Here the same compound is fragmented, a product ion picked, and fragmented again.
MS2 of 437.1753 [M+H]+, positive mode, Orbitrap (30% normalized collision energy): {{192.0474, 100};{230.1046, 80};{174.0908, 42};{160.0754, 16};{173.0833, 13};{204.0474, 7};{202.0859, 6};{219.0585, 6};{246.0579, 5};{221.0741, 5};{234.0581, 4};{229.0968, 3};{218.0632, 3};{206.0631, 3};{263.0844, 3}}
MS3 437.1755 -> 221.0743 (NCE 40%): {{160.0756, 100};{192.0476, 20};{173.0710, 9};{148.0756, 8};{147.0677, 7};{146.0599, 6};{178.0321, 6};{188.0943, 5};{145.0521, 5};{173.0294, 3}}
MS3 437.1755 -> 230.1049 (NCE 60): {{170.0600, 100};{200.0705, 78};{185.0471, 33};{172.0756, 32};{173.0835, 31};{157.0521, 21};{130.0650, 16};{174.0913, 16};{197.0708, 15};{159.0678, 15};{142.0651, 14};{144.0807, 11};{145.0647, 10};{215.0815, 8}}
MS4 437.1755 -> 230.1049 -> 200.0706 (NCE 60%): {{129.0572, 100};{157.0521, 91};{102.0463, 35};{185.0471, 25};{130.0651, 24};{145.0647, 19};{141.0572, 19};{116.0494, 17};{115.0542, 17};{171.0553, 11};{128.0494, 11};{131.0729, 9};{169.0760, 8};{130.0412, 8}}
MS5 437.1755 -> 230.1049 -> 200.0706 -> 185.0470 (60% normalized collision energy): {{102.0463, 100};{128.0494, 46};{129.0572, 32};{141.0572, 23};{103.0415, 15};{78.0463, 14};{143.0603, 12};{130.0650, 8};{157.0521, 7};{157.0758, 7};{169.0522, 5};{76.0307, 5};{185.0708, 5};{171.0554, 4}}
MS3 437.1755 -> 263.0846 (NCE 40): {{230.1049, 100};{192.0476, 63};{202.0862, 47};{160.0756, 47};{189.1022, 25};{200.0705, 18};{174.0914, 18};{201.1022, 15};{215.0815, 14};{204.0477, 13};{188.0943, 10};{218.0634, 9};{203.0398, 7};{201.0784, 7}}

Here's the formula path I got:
C22H25N6O2S+ -(C11H12N4O)-> C11H13N2OS+
C22H25N6O2S+ -(C9H11N4S)-> C13H14N2O2+ -(CH4N)-> C12H10NO2+ -(CH3)-> C11H7NO2+
C22H25N6O2S+ -(C9H10N4)-> C13H15N2O2S+
formula	C22H24N6O2S
class	Azoles / Tetrazoles
smiles	c1cc(OC)cc2[nH]cc(CCNC(=O)CSc3nnnn3-c3ccccc3CC)c12
